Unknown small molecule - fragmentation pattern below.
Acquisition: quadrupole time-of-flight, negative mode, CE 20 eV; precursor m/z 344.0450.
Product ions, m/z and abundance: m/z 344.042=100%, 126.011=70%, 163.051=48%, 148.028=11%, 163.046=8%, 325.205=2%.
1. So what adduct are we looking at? [M-H]-
2. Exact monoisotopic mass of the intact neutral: 345.0516
3. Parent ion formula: C16H11ClN3O4-
4. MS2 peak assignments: 163.051 C8H7N2O2-, 126.011 C6H5ClN-
5. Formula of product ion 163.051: C8H7N2O2-
6. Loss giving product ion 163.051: C8H4ClNO2
7. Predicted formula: C16H12ClN3O4
8. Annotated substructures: amide, benzene ring, aryl chloride
9. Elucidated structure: Cn1c(=O)oc2cc(NC(=O)C(=O)Nc3cccc(Cl)c3)ccc21
